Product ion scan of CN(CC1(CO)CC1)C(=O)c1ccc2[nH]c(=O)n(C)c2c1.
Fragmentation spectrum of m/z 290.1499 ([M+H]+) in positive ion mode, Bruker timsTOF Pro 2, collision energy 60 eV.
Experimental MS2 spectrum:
+++ (above 30% of base peak): 119.0611,147.0561,92.0507. ++ (5-30%): 175.0509,118.0538.
Ion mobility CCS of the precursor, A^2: 171.4
